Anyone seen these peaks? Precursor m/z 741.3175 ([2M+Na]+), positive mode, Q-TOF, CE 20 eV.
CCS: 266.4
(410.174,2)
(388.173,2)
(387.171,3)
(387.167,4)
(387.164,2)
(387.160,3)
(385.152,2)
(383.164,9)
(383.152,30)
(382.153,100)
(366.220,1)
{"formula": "C19H22FN3O3"}
